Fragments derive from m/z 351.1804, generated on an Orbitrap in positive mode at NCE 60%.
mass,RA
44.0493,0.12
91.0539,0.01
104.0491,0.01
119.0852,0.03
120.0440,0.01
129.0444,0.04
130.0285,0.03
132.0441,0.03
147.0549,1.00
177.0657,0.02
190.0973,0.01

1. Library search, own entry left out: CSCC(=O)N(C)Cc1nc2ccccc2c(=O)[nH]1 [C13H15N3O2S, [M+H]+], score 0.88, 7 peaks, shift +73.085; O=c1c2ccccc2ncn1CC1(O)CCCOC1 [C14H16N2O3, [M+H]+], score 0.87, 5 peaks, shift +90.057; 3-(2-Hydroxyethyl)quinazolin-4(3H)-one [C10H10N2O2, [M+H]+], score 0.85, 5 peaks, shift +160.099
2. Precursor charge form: [M+H]+
3. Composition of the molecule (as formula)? C20H22N4O2
4. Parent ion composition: C20H23N4O2+
5. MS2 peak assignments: 147.0549 C8H7N2O+; 129.0444 C8H5N2+; 44.0493 C2H6N+
6. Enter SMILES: Cc1cccc(CCNC(=O)N(C)Cc2nc3ccccc3c(=O)[nH]2)c1
